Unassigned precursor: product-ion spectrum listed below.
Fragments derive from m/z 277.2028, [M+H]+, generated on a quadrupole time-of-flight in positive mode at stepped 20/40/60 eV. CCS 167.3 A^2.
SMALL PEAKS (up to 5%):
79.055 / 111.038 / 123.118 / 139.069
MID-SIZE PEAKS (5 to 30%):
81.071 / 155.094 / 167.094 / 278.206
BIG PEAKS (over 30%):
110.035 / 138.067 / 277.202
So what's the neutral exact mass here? 276.1950. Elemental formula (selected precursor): C15H25N4O+. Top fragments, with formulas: 167.094 C7H11N4O+; 155.094 C6H11N4O+; 138.067 C6H8N3O+; 110.035 C4H4N3O+; 81.071 C6H9+. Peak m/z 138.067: C6H8N3O+. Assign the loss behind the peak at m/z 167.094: C8H14. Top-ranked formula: C15H24N4O. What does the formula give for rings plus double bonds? 6. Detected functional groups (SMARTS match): amide; pyrrolidine. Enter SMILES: CCn1nc(C)c(C(=O)N2CCCC2C2CCCC2)n1.
